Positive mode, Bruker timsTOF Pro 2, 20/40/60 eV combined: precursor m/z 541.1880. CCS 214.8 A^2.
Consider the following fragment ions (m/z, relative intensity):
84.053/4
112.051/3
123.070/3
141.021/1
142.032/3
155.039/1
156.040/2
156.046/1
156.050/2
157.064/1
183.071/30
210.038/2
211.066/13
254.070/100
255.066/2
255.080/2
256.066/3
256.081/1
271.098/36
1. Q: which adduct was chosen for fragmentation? [2M+H]+
2. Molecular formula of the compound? C9H14N6O2S
3. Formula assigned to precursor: C18H29N12O4S2+
4. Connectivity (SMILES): C=CCn1c(N)nnc1SC(C)C(=O)NC(N)=O
